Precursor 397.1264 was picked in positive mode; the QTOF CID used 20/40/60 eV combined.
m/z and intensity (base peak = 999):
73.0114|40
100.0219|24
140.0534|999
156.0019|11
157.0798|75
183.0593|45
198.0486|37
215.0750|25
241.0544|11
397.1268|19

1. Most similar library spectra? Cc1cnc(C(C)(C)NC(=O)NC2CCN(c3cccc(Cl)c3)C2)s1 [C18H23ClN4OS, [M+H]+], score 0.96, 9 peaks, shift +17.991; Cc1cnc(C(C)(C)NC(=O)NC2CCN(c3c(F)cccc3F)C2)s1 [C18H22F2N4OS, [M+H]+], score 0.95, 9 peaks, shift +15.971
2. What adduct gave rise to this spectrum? [M+H]+
3. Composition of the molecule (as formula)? C18H22ClFN4OS
4. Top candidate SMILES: Cc1cnc(C(C)(C)NC(=O)NC2CCN(c3ccc(Cl)c(F)c3)C2)s1
